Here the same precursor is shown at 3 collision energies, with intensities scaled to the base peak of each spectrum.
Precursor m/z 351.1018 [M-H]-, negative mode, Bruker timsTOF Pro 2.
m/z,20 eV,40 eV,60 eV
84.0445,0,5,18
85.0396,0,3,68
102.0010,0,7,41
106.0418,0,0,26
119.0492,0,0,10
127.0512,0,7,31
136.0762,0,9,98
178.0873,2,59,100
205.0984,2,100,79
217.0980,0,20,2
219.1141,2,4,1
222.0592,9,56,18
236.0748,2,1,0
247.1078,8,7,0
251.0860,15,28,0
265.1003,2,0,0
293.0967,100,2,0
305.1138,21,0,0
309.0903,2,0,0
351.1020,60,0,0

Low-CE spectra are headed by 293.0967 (C14H17N2O3S-); high-CE spectra are headed by 178.0873 (C10H12NO2-).
Product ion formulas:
305.1138 C15H17N2O5-, 293.0967 C14H17N2O3S-, 251.0860 C12H15N2O2S-, 222.0592 C11H12NO2S-, 217.0980 C12H13N2O2-, 205.0984 C11H13N2O2-, 178.0873 C10H12NO2-, 136.0762 C8H10NO-
Formula:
C16H20N2O5S
Report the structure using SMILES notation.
CC(=O)N1CSCC1C(=O)NCCc1ccc(OCC(=O)O)cc1
